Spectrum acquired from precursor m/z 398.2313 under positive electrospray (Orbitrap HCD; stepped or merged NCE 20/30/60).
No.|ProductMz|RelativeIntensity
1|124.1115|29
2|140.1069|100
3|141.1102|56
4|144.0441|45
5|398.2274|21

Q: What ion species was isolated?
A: [M]+
Q: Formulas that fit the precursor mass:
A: C22H30N4O3 (+0.1 ppm), C19H34ClF3N2O (+1.7 ppm), C18H38O7S (-5.0 ppm); 30 CHNOPSFCl formulas within 5 ppm
Q: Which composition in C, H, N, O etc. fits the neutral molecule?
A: C22H30N4O3
Q: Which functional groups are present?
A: amide, alcohol, tertiary amine, benzene ring, indole, piperidine, pyrrolidine
Q: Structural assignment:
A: OC1(C)CCN(C2CCN(C(=O)CCNC(=O)c3cc4ccccc4[nH]3)CC2)C1
